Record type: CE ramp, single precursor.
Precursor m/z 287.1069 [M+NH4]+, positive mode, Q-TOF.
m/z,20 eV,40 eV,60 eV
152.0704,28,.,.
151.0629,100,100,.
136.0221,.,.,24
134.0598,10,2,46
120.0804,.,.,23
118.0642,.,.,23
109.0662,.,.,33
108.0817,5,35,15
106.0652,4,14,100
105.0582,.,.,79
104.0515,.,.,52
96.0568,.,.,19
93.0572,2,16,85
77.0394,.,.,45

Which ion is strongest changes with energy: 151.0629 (C8H9NO2+) at the low end, 106.0652 (C7H8N+) at the high end.
Fragments: 152.0704 C8H10NO2+; 151.0629 C8H9NO2+; 136.0221 C7H6NS+; 134.0598 C8H8NO+; 118.0642 C8H8N+; 109.0662 C7H9O+; 108.0817 C7H10N+; 106.0652 C7H8N+
Formula: C12H15NO4S
Smiles: C=CCCS(=O)(=O)Nc1cc(C)cc(C(=O)O)c1
